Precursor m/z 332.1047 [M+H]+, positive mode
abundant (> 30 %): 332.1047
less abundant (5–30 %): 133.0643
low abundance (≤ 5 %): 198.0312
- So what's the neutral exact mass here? 331.0975
- Give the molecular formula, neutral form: C18H18ClNO3
- SMILES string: CCc1ccc(C(=O)Nc2cc3c(cc2Cl)OCCCO3)cc1
- Instrument: Orbitrap ID-X
- Energy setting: 20% (normalized)
